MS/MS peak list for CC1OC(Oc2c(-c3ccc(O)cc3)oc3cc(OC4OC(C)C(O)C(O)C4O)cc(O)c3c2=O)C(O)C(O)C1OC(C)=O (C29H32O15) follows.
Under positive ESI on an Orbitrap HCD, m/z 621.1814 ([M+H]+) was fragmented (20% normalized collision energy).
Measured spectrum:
69.0332 14 C4H5O+
83.0491 6 C5H7O+
111.0438 12 C6H7O2+
129.0543 60 C6H9O3+
189.0759 40 C8H13O5+
287.0557 100 C15H11O6+
433.1141 24 C21H21O10+
